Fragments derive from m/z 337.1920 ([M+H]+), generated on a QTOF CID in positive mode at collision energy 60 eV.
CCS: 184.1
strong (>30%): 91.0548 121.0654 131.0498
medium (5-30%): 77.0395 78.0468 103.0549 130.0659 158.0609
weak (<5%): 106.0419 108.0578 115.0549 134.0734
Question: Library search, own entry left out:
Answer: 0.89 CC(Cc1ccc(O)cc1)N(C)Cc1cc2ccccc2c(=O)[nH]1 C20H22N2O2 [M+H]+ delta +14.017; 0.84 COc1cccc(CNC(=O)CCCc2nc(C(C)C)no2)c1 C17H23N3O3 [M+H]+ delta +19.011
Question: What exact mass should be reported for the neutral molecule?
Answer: 336.1838
Question: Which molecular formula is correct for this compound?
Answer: C21H24N2O2
Question: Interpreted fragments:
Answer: 158.0609 C10H8NO+; 131.0498 C9H7O+; 121.0654 C8H9O+; 103.0549 C8H7+; 91.0548 C7H7+
Question: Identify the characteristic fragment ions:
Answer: 91.0548 = benzyl/tropylium; 77.0395 = phenyl
Question: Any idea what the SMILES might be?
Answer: c1ccc(C(CC)N(C)Cc2cc3ccccc3c(=O)[nH]2)cc1OC
